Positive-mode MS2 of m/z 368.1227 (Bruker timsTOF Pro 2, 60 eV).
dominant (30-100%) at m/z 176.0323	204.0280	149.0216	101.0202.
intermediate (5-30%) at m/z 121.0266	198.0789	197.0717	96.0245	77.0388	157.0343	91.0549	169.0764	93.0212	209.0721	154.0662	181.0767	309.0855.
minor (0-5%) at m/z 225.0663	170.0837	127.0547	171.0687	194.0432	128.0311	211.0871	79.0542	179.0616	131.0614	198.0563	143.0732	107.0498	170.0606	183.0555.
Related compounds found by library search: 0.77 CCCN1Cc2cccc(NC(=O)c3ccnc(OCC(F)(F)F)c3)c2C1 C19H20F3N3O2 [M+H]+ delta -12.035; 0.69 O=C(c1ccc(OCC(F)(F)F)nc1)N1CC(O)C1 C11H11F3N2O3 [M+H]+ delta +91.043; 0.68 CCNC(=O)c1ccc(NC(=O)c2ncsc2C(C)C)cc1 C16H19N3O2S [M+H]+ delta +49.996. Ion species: [M+H]+. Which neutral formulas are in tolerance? C17H16F3N3O3 (+2.9 ppm), C22H16F3NO (-8.1 ppm), C14H18ClF4N5 (-8.9 ppm); 103 CHNOPSFCl formulas within 10 ppm. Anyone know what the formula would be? C17H16F3N3O3. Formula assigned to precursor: C17H17F3N3O3+. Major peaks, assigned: 204.0280 C8H5F3NO2+, 198.0789 C12H10N2O+, 176.0323 C7H5F3NO+, 93.0212 C5H3NO+, 77.0388 C6H5+. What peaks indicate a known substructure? 77.0388 = phenyl. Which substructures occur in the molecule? amide, benzene ring, pyridine, trifluoromethyl. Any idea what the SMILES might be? CNC(=O)c1ccc(C)c(NC(=O)c2ccnc(OCC(F)(F)F)c2)c1.
